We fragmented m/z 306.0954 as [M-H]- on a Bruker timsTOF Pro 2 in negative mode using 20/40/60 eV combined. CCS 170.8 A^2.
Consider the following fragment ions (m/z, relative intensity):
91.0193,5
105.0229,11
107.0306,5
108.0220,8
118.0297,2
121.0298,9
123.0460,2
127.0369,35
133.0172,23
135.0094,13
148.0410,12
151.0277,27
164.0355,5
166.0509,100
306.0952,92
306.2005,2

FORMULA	C16H15F2NO3
GROUPS	amide, phenol, methoxy, benzene ring, aryl fluoride
SMILES	COc1ccc(C(=O)NCCc2cccc(F)c2F)c(O)c1
